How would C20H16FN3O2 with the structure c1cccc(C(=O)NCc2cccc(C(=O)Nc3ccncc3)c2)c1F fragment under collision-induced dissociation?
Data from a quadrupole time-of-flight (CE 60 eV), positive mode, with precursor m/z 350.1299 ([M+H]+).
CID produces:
75.0232 (3, C6H3+), 77.0389 (2, C6H5+), 89.0389 (3, C7H5+), 95.0299 (16, C6H4F+), 96.0452 (9), 122.0408 (3, C7H5FN+), 123.0250 (100, C7H4FO+), 134.0406 (3, C8H5FN+), 152.0515 (7, C8H7FNO+), 183.0607 (4), 184.0660 (3)
